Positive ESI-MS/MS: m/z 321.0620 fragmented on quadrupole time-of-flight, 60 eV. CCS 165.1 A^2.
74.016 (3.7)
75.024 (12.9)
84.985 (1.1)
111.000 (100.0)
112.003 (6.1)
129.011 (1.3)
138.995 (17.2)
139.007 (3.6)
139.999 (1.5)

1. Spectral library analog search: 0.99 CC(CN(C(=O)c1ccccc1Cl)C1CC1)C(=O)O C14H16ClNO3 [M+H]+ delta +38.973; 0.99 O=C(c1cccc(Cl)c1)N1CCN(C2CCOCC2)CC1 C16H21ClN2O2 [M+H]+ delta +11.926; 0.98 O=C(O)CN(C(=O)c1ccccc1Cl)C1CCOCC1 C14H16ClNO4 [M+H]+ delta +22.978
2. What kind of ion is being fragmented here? [M+H]+
3. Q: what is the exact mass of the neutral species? 320.0539
4. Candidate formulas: C13H12ClF3N2O2 (+2.4 ppm), C9H13FN6O2S2 (+6.8 ppm), C11H14FN2O6P (-8.2 ppm); 85 CHNOPSFCl formulas within 10 ppm
5. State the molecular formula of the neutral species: C13H12ClF3N2O2
6. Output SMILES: NC(=O)C1CN(C(=O)c2cccc(Cl)c2)CC1C(F)(F)F
